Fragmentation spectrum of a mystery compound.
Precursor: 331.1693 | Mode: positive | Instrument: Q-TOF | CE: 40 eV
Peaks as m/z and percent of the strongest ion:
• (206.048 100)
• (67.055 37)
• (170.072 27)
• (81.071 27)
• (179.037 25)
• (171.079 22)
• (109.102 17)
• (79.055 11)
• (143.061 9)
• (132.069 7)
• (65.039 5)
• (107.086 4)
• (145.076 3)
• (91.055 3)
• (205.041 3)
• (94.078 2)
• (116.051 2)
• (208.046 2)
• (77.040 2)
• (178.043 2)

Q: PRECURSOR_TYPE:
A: [M+H]+
Q: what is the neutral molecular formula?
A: C18H23ClN4
Q: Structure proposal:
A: Cc1ccc(CNC(C)C2CC2C2CC2)c(-n2cc(Cl)cn2)n1
